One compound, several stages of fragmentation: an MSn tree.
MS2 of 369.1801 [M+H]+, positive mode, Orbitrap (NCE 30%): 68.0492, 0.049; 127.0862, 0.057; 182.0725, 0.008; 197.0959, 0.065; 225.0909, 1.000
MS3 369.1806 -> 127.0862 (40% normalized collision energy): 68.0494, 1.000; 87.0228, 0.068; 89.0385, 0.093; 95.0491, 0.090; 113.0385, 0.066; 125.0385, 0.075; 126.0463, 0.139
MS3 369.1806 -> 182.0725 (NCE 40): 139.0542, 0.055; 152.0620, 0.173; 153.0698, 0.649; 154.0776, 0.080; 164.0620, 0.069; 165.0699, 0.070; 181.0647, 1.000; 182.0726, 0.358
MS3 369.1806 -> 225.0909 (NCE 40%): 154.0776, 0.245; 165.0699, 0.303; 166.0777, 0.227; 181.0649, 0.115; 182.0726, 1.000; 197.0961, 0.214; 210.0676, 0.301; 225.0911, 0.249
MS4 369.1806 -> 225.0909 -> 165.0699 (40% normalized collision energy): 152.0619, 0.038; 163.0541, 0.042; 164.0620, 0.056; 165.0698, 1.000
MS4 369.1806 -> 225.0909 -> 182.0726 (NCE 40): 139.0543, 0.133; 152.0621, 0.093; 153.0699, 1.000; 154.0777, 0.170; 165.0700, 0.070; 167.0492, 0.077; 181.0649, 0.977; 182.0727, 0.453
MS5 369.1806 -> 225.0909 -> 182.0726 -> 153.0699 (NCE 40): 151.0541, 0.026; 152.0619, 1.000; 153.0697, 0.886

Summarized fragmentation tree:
C21H25N2O4+ -(C15H14O3)-> C6H11N2O+
C21H25N2O4+ -(C8H15N2O3)-> C13H10O+
C21H25N2O4+ -(C6H12N2O2)-> C15H13O2+ -(C2H4O2)-> C13H9+
C21H25N2O4+ -(C6H12N2O2)-> C15H13O2+ -(C2H3O)-> C13H10O+ -(CHO)-> C12H9+
FORMULA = C21H24N2O4
SMILES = COc1ccc(-c2ccccc2C)c(C(=O)N2CC(O)C(CC(N)=O)C2)c1
